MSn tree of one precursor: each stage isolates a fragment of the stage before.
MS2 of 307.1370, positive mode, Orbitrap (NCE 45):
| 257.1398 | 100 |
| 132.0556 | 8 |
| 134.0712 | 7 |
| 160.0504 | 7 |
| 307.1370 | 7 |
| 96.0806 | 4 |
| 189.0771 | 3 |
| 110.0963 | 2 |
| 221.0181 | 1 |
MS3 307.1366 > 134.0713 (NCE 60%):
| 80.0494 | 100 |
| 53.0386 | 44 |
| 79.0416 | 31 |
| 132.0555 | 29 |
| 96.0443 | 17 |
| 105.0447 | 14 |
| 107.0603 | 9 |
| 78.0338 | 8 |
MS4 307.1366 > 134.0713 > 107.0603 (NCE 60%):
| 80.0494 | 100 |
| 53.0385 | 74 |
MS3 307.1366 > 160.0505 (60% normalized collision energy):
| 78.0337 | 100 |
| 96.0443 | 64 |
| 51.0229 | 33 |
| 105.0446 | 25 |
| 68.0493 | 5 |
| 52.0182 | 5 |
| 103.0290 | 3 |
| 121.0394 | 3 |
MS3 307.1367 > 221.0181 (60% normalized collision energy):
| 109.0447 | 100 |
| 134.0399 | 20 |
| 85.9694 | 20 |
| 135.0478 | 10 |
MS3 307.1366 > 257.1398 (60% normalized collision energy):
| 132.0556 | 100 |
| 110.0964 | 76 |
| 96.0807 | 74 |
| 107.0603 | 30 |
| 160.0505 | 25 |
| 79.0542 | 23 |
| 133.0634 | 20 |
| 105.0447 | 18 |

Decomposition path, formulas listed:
C15H17F2N4O+ -(C8H9F2NO)-> C7H8N3+ -(CHN)-> C6H7N2+
C15H17F2N4O+ -(C7H11F2N)-> C8H6N3O+
C15H17F2N4O+ -(CF2)-> C14H17N4O+
{"adduct": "[M+H]+", "formula": "C15H16F2N4O", "smiles": "O=C(Cn1ncc2ncccc21)N1CCC2(CC1)CC2(F)F"}
